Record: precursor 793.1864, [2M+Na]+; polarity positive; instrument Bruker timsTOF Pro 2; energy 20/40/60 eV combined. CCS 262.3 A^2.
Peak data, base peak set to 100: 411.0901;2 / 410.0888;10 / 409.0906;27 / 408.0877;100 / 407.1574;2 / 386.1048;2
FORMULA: C20H19NO5S
FRAGMENTS: 408.0877 C20H19NNaO5S+
